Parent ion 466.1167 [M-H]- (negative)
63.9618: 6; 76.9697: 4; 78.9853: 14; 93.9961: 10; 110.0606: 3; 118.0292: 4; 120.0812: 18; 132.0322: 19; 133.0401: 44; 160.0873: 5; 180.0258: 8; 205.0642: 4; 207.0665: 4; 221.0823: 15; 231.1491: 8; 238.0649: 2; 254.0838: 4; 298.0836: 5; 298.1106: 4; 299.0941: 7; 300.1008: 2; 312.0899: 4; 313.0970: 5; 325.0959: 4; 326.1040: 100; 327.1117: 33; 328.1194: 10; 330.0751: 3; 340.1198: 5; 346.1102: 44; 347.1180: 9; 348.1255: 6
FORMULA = C20H20F3N5O3S
RDBE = 12
SMILES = CN(c1cccc(CNc2nc(Nc3ccc(O)cc3)ncc2C(F)(F)F)c1)S(C)(=O)=O
INSTRUMENT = Orbitrap ID-X
COLLISION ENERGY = NCE 60%
